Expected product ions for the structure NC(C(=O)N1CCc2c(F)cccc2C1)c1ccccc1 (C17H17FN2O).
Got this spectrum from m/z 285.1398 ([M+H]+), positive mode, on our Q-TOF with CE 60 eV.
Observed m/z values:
Intense (30-100%): 91.055 135.050 [C8H6FN+] 150.072 [C9H9FN+] 106.066 133.046 [C9H6F+] | Moderate (5-30%): 123.061 [C8H8F+] 79.056 115.055 77.040 148.057 [C9H7FN+] 109.046 [C7H6F+] 103.055 117.058 108.038 [C7H5F+] | Faint (0-5%): 118.065 [C8H8N+] 90.047
